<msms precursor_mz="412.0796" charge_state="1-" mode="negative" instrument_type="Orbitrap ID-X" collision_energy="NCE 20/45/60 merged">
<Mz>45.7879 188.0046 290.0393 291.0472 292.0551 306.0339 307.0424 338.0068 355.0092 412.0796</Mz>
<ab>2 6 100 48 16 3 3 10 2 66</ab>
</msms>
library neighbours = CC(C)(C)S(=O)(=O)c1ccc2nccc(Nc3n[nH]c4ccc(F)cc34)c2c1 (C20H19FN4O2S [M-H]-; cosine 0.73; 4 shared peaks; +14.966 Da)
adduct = [M-H]-
formula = C20H19N3O3S2
fragments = 338.0068 C16H8N3O2S2-, 292.0551 C16H10N3OS-, 290.0393 C16H8N3OS-
smiles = c1(Nc2ccc3scnc3c2)ccnc2cc(O)c(S(=O)(=O)C(C)(C)C)cc12
